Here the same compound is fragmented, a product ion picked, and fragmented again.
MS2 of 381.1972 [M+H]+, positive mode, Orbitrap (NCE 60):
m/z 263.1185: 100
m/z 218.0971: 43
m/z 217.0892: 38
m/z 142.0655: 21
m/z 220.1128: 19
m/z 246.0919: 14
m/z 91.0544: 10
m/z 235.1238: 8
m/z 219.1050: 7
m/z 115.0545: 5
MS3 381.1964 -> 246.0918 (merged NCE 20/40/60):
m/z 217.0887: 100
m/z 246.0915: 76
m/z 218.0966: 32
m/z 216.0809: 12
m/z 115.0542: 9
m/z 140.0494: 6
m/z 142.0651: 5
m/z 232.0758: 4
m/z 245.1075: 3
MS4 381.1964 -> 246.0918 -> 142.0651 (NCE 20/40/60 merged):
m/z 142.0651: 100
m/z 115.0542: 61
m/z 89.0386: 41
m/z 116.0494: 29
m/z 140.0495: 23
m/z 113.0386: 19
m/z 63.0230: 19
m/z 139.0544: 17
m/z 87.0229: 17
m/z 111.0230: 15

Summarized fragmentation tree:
C26H25N2O+ -(C9H13N)-> C17H12NO+ -(C7H4O)-> C10H8N+
Suggest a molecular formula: C26H24N2O
Which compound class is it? Quinolines and derivatives / Phenylquinolines
Q: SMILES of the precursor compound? CCC(NC(=O)c1c(C)c(-c2ccccc2)nc2ccccc12)c1ccccc1
